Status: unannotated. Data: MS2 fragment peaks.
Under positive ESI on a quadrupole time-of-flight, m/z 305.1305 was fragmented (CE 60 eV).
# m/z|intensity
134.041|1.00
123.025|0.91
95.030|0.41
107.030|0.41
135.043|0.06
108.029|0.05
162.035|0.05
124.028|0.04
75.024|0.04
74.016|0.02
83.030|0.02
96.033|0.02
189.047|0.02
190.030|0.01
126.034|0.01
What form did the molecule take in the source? [M+H]+
Monoisotopic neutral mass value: 304.1223
Precursor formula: C16H18FN2O3+
Which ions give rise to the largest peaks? 162.035 C9H5FNO+; 134.041 C8H5FN+; 95.030 C6H4F+
Empirical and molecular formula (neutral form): C16H17FN2O3
What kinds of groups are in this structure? amide; benzene ring; morpholine; aryl fluoride
Give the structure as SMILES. CC1OCCN(C(=O)c2ncoc2-c2ccc(F)cc2)C1C
